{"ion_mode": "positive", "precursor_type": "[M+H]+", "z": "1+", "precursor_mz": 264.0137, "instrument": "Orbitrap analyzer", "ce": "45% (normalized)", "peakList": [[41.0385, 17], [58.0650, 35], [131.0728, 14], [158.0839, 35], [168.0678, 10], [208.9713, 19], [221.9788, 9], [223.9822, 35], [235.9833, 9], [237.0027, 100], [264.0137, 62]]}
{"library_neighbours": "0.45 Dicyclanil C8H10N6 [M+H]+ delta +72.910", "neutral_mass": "263.0058", "formula": "C11H10BrN3", "fragments": "223.9822 C8H7BrN3+, 208.9713 C8H6BrN2+, 168.0678 C11H8N2+, 58.0650 C3H8N+, 41.0385 C3H5+", "rdbe": "8", "groups": "benzene ring; pyrimidine; aryl bromide", "smiles": "C=CCNc1ncnc2ccc(Br)cc12", "name": "SMER28"}
